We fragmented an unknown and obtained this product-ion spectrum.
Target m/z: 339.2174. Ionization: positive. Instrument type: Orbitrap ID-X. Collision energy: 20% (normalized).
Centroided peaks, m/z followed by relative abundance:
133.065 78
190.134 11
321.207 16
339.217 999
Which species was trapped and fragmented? [M+H]+. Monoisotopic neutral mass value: 338.2107. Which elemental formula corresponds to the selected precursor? C20H27N4O+. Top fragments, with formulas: 133.065 C9H9O+. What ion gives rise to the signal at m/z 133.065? C9H9O+. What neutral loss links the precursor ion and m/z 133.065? C11H18N4. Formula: C20H26N4O. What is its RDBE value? 10. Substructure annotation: amide; benzene ring; piperidine; pyrimidine. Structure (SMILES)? CCc1ccc(C(=O)NCc2cc(C)nc(N3CCCCC3)n2)cc1.
